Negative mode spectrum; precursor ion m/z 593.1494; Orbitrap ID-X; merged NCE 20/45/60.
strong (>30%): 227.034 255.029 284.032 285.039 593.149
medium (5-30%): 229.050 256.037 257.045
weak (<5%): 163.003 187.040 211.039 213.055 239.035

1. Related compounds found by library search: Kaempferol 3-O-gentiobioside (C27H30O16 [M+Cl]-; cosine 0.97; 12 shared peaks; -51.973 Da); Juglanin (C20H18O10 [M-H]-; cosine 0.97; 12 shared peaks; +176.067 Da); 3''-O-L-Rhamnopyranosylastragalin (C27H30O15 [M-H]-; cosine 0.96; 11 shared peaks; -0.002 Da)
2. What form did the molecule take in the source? [M-H]-
3. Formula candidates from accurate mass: C33H32Cl2O6 (-1.5 ppm), C18H27ClN10O11 (+2.9 ppm), C27H30O15 (-3.0 ppm), C37H23FN2O5 (-4.1 ppm), C20H36ClFN4O9S2 (-5.0 ppm); 452 CHNOPSFCl formulas within 5 ppm
4. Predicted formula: C27H30O15
5. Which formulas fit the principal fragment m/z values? 285.039 C15H9O6-; 284.032 C15H8O6-; 257.045 C14H9O5-; 256.037 C14H8O5-; 255.029 C14H7O5-; 163.003 C8H3O4-
6. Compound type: Phenylpropanoids and polyketides > Flavonoids > Flavonoid glycosides
7. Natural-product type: Shikimates and Phenylpropanoids / Flavonoids / Flavonols
8. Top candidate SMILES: OC1C(O)C(COC2OC(C)C(O)C(O)C2O)OC(Oc2c(-c3ccc(O)cc3)oc3cc(O)cc(O)c3c2=O)C1O
9. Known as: Nicotiflorin
10. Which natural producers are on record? Ginkgo biloba, Camellia sinensis, Prunus avium, Morinda morindoides and 134 more
